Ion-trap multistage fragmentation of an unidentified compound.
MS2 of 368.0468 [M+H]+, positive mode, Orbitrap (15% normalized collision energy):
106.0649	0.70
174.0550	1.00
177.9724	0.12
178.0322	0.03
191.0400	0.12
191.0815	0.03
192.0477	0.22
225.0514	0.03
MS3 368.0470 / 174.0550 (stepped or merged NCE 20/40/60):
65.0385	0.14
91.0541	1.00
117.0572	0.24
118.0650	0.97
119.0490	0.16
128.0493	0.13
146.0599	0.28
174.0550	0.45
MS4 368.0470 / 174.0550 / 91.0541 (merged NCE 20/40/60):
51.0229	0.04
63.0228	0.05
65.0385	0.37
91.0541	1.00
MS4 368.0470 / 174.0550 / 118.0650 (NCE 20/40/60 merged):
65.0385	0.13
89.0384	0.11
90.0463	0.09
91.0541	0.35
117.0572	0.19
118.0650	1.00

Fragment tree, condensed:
C15H15ClN3O4S+, minus C5H7ClN2O2S gives C10H8NO2+, minus C3HNO2 gives C7H7+
C15H15ClN3O4S+, minus C5H7ClN2O2S gives C10H8NO2+, minus C2O2 gives C8H8N+
formula: C15H14ClN3O4S
smiles: c1ccccc1C(N)C(=O)NC1C(=O)N2C(C(=O)O)=C(Cl)CSC12
name: cefaclor
